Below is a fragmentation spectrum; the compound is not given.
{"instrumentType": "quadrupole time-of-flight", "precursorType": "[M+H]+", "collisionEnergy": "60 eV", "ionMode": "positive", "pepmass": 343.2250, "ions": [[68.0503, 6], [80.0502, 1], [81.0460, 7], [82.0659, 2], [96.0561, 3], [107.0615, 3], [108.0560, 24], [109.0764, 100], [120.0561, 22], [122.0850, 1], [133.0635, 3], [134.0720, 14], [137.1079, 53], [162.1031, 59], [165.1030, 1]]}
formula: C18H26N6O
smiles: CCn1nc(C)c(CC(=O)NCC2CCCN2c2cccnn2)c1C
